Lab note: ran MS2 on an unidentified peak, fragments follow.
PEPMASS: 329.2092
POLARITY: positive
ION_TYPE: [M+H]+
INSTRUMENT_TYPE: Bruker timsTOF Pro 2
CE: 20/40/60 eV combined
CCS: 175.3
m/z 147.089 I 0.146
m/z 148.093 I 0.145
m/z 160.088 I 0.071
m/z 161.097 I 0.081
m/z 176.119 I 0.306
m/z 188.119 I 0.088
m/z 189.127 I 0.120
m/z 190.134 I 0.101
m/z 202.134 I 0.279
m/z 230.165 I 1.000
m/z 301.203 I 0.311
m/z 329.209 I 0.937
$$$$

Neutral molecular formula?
C17H24N6O
Propose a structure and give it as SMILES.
Cc1cc(N2CCCC(n3cc(CO)nn3)C2)nc(CC2CC2)n1
